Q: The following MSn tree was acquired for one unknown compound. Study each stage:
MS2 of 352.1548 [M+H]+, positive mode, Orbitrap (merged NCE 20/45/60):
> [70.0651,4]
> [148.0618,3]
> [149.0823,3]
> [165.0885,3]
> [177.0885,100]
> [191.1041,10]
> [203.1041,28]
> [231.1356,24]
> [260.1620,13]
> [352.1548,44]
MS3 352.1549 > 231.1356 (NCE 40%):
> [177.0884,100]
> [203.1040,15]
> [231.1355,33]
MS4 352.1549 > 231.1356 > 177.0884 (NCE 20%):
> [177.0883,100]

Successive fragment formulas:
C14H22N7O2S+ -(C3H7NO2S)-> C11H15N6+ -(C4H6)-> C7H9N6+
1. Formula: C14H21N7O2S
2. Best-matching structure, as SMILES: Cn1c(-c2ccn[nH]2)nnc1N1CCC(N2CCCS2(=O)=O)CC1
